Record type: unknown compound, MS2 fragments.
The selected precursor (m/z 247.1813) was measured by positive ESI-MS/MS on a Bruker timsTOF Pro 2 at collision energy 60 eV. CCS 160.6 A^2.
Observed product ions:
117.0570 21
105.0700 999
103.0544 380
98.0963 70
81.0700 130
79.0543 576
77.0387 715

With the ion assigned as [M+H]+, the free molecule has mass 247.1813 - 1.0073 = 246.1740.
Candidates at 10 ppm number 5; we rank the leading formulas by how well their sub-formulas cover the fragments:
C15H22N2O +3.3 ppm, 100%
C8H19FN8 +9.6 ppm, 28%
C12H23FN2O2 -1.4 ppm, 7%
C13H27O2P -3.4 ppm, 4%
Top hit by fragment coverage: C15H22N2O [+3.3 ppm, RDBE 6]
Which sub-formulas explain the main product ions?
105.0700 C8H9+, loss of C7H14N2O
103.0544 C8H7+, loss of C7H16N2O
98.0963 C6H12N+, loss of C9H11NO
81.0700 C6H9+, loss of C9H14N2O
79.0543 C6H7+, loss of C9H16N2O
77.0387 C6H5+, loss of C9H18N2O; phenyl
Substructures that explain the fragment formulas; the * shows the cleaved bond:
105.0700 *C(C)c1ccccc1
103.0544 *C(C)c1ccccc1
98.0963 *C1CCCCC1N
81.0700 *C1CCCCC1*
Pretty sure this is CC(C(=O)NC1CCCCC1N)c1ccccc1 - formula checks out as C15H22N2O.
